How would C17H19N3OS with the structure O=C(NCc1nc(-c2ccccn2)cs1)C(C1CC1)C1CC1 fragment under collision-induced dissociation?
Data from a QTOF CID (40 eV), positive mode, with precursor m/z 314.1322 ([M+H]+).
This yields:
peak	m/z	Intensität (%)
1	175.033	100
2	163.033	4
3	160.051	4
4	137.011	5
5	135.015	90
6	134.072	5
7	134.007	4
8	95.086	44
9	93.071	11
10	91.055	4
11	67.055	25
Collision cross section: 176.6
